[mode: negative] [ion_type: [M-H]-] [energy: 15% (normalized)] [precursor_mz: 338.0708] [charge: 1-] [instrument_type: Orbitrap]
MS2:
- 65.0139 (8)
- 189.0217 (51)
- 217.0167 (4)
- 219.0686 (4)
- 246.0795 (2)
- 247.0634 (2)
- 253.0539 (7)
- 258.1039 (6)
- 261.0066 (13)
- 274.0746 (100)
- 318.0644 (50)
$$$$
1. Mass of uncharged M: 339.0786
2. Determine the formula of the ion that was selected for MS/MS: C15H14ClFN3O3-
3. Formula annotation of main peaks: 318.0644 C15H13ClN3O3-; 274.0746 C14H13ClN3O-; 261.0066 C12H6ClN2O3-; 258.1039 C14H13FN3O-; 65.0139 C3HN2-
4. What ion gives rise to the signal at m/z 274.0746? C14H13ClN3O-
5. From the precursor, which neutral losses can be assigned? FH (hydrogen fluoride) to 318.0644
6. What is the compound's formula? C15H15ClFN3O3
7. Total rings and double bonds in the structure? 9
8. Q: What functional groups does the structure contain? carboxylic acid, amide, benzene ring, pyrazole, aryl fluoride, aryl chloride
9. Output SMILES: CCCN(Cc1c(F)cccc1Cl)C(=O)c1cc(C(=O)O)[nH]n1
